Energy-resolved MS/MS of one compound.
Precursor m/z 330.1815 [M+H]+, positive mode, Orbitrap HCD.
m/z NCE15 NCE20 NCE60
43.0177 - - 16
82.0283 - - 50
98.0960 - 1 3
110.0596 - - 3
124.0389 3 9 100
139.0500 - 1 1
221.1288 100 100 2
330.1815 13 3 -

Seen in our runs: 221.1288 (C12H17N2O2+) tops the low-energy scan, 124.0389 (C6H6NO2+) tops the high-energy scan.
fragments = 221.1288 C12H17N2O2+, 124.0389 C6H6NO2+, 82.0283 C4H4NO+, 43.0177 C2H3O+
formula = C18H23N3O3
smiles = Cc1cc(OCC2CCCN(C(=O)c3c(C)noc3C)C2)ccn1
